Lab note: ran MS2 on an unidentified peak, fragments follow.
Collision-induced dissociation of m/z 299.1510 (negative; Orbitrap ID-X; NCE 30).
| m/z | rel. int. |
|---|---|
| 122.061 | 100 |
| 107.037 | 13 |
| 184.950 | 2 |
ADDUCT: [M-H]-
FORMULA: C16H20N4O2
SMILES: COc1cccc(NC(=O)NC2CCCc3nn(C)cc32)c1
